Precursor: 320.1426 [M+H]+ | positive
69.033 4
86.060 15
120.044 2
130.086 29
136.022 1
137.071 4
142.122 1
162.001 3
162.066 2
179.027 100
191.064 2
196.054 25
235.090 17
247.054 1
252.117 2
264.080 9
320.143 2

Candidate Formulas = C16H21N3O2S (-0.4 ppm), C24H17N (-2.4 ppm), C17H22NO3P (+5.0 ppm); 23 CHNOPSFCl formulas within 5 ppm
Formula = C16H21N3O2S
Fragments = 264.080 C12H14N3O2S+, 235.090 C12H15N2OS+, 196.054 C8H10N3OS+, 179.027 C8H7N2OS+, 162.001 C8H4NOS+, 137.071 C7H9N2O+, 86.060 C4H8NO+, 69.033 C4H5O+
Rdbe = 8
Smiles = CC(C)(C)NC(=O)c1ccc(NC(=S)NC(=O)C2CC2)cc1
Instrument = Orbitrap ID-X
Collision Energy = NCE 30
